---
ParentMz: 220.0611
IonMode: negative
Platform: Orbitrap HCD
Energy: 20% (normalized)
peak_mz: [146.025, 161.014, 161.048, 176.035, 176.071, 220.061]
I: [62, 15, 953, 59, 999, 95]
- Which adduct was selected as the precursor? [M-H]-
- Deduce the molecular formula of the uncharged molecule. C11H11NO4
- Structure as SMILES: COc1cc(OC)c2[nH]c(C(=O)O)cc2c1
